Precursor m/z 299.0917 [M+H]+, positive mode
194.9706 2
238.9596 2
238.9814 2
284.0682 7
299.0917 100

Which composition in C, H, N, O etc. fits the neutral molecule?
C17H14O5
Calculate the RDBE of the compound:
11
Is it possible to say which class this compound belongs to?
O-methylated flavonoids
Natural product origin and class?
Shikimates and Phenylpropanoids / Flavonoids / Flavones
Canonical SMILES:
COc1cc(O)c2c(=O)cc(-c3ccccc3)oc2c1OC
Chemical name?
Moslosooflavone
MS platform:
Orbitrap ID-X
Energy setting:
NCE 20%
